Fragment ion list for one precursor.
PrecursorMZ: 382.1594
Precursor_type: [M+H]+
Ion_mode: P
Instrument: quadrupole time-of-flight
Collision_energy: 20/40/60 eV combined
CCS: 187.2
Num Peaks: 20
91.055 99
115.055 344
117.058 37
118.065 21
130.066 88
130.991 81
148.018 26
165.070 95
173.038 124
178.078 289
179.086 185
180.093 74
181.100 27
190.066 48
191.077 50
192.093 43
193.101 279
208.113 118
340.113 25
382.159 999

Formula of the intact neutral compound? C21H23N3O2S
In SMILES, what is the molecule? CC(C)n1cnc(S(=O)(=O)N2Cc3ccccc3C(c3ccccc3)C2)c1
